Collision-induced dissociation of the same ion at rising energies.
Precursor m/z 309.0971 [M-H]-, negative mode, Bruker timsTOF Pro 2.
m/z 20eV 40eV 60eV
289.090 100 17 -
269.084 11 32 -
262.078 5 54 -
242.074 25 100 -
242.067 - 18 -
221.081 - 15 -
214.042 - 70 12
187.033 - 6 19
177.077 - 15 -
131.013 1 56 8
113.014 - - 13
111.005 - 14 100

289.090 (C14H11F2N4O-) is most intense at low collision energy but is overtaken by 111.005 (C6HF2-) at high collision energy.
- Formula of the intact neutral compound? C14H13F3N4O
- Output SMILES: O=C(c1ccc(F)c(F)c1F)N1CCCCC1c1nc[nH]n1
